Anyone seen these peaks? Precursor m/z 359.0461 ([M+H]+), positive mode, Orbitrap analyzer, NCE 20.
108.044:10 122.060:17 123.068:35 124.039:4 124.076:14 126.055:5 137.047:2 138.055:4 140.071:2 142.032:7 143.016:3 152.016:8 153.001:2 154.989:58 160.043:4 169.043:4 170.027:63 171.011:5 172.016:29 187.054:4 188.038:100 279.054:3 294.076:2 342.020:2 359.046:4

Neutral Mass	358.0390
Candidate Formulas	C11H17F2N2O3PS2 (+0.5 ppm), C14H15ClN2O5S (-0.5 ppm), C9H12F2N4O7S (-1.8 ppm), C15H16ClO6P (+4.2 ppm); 84 CHNOPSFCl formulas within 5 ppm
Formula	C14H15ClN2O5S
Smiles	NC(=O)C1CCS(=O)(=O)C12CN(C(=O)c1ccc(Cl)c(O)c1)C2
Name	2-(4-chloro-3-hydroxybenzoyl)-5,5-dioxo-5lambda6-thia-2-azaspiro[3.4]octane-8-carboxamide
